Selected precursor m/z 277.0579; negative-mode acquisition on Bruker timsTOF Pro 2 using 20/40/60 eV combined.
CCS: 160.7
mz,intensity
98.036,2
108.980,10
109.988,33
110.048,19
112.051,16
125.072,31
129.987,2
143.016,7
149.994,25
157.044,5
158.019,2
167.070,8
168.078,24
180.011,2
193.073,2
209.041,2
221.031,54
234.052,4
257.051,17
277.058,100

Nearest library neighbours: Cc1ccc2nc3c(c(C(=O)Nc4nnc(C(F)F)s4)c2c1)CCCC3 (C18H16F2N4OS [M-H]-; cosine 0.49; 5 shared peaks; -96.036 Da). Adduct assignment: [M-H]-. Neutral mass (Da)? 278.0649. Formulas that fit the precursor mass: C9H12F2N4O2S (+1.0 ppm), C17H8F2N2 (-1.4 ppm), C11H13ClF2N2O2 (+6.5 ppm); 42 CHNOPSFCl formulas within 10 ppm. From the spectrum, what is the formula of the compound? C9H12F2N4O2S. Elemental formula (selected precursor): C9H11F2N4O2S-. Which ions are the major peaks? 221.031 C6H7F2N4OS-, 149.994 C3H2F2N3S-, 125.072 C6H9N2O-. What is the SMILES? CCC1(O)CN(C(=O)Nc2nnc(C(F)F)s2)C1.
